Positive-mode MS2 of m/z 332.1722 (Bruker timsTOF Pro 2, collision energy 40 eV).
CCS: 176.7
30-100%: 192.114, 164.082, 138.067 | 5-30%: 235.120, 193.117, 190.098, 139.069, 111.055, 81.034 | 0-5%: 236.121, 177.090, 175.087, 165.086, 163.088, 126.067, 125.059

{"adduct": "[M+H]+", "candidate_formulas": "C16H21N5O3 (+1.5 ppm), C12H25F3N3O2P (+3.9 ppm), C14H18FN9 (-6.0 ppm); 35 CHNOPSFCl formulas within 10 ppm", "formula": "C16H21N5O3", "precursor_ion": "C16H22N5O3+", "fragments": "235.120 C11H15N4O2+; 192.114 C10H14N3O+; 164.082 C8H10N3O+; 138.067 C6H8N3O+; 81.034 C5H5O+", "rdbe": "9", "smiles": "Cn1ccnc(N2CCC(NC(=O)NCc3ccoc3)CC2)c1=O", "name": "3-[(furan-3-yl)methyl]-1-[1-(4-methyl-3-oxo-3,4-dihydropyrazin-2-yl)piperidin-4-yl]urea"}
